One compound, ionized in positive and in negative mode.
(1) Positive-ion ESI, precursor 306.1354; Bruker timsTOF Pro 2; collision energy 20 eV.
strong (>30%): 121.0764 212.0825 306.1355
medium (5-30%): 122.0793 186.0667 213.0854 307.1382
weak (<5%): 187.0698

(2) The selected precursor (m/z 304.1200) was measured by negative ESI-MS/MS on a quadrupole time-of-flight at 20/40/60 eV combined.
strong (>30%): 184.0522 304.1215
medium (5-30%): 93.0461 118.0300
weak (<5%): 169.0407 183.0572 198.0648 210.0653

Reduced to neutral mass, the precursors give 305.1281 from 306.1354 as [M+H]+; 305.1273 from 304.1200 as [M-H]-.
Top-ranked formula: C17H15N5O. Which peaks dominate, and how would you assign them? from the [M+H]+ precursor, 212.0825 C12H10N3O+, 186.0667 C10H8N3O+, 121.0764 C7H9N2+. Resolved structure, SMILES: c1ccc(NCCNc2ncnc3c2oc2ccccc23)nc1.
